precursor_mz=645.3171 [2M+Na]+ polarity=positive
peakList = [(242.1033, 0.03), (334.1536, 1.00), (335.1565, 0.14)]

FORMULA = C18H21N3O2
PRECURSOR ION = C36H42N6NaO4+
FRAGMENTS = 334.1536 C18H21N3NaO2+
INSTRUMENT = Bruker timsTOF Pro 2
COLLISION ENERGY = 20/40/60 eV combined
CCS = 266.0
